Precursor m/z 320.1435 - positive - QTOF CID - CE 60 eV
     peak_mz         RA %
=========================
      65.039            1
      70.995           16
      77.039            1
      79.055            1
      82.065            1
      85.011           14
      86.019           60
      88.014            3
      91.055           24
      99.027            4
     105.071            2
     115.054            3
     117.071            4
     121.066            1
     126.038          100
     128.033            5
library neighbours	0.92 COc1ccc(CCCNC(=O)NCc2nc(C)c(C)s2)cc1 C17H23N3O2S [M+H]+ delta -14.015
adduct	[M+H]+
candidate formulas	C24H17N (+0.4 ppm), C13H22FN3O3S (-1.2 ppm), C16H21N3O2S (+2.4 ppm), C21H18FNO (-3.2 ppm), C18H22ClNO2 (+7.3 ppm); 43 CHNOPSFCl formulas within 10 ppm
formula	C16H21N3O2S
fragments	126.038 C6H8NS+; 117.071 C9H9+; 115.054 C9H7+; 91.055 C7H7+
smiles	C(CO)(Cc1ccccc1)NC(=O)NCc1nc(C)c(C)s1
name	3-[(4,5-dimethyl-1,3-thiazol-2-yl)methyl]-1-(1-hydroxy-3-phenylpropan-2-yl)urea
